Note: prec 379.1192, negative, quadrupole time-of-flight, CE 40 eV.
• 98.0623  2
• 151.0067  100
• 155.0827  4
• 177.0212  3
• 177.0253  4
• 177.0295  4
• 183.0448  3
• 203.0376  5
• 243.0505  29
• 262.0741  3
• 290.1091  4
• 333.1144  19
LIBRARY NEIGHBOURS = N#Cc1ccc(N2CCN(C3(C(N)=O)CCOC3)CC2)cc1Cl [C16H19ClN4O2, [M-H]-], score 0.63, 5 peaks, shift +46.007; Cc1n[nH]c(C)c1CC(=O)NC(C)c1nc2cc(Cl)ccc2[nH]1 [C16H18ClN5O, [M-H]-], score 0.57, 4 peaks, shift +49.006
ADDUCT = [M+HCOO]-
CANDIDATE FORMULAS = C18H19FO5 (-2.0 ppm), C9H21F3N6S2 (-3.4 ppm), C16H19ClN4O2 (+4.0 ppm); 74 CHNOPSFCl formulas within 10 ppm
FORMULA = C16H19ClN4O2
FRAGMENTS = 333.1144 C16H18ClN4O2-, 290.1091 C15H17ClN3O-, 203.0376 C11H8ClN2-, 177.0253 C9H6ClN2-, 155.0827 C7H11N2O2-, 151.0067 C7H4ClN2-
SMILES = N#Cc1c(Cl)cccc1N1CCN(C2(C(N)=O)CCOC2)CC1
